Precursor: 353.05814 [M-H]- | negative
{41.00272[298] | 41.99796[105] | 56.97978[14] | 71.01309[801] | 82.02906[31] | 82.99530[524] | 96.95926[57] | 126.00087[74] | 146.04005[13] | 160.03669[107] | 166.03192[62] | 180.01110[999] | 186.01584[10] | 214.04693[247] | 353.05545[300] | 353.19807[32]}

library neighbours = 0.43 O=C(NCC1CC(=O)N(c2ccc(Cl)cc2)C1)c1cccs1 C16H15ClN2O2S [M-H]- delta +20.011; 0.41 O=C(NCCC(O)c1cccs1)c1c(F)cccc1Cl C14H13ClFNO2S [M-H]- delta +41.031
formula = C16H13F3N2O2S
smiles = O=C(Nc1ccccc1C(F)(F)F)C1CN(C(=O)c2cccs2)C1
instrument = Orbitrap ID-X
collision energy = stepped or merged NCE 20/30/60
